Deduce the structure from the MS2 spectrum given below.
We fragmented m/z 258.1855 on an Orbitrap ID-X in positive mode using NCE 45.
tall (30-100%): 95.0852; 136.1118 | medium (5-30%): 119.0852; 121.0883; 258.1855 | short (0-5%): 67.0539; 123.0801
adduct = [M+H]+
fragments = 136.1118 C9H14N+; 121.0883 C8H11N+; 119.0852 C9H11+; 95.0852 C7H11+; 67.0539 C5H7+
formula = C17H23NO
smiles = Cc1cc(C)c(NC(=O)C2CC3CCC2C3)c(C)c1
